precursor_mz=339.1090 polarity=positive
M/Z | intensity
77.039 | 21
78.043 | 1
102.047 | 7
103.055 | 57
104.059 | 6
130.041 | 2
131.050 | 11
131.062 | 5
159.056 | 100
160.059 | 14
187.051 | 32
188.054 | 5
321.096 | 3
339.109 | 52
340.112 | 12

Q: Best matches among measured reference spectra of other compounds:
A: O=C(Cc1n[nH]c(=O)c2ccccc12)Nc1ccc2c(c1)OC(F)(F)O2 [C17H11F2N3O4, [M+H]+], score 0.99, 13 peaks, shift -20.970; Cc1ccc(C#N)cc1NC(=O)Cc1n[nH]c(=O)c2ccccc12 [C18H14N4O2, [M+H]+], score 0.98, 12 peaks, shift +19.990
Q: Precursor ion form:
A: [M+H]+
Q: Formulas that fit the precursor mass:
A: C17H14N4O4 (+0.6 ppm), C20H13F3N2 (-4.0 ppm), C13H10N10O2 (+8.6 ppm); 84 CHNOPSFCl formulas within 10 ppm
Q: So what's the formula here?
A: C17H14N4O4
Q: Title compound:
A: N-(2-methyl-3-nitrophenyl)-2-(4-oxo-3,4-dihydrophthalazin-1-yl)acetamide
Q: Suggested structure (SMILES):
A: Cc1c(NC(=O)Cc2n[nH]c(=O)c3ccccc23)cccc1[N+](=O)[O-]
Q: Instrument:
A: Bruker timsTOF Pro 2
Q: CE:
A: 20/40/60 eV combined
Q: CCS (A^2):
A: 184.6
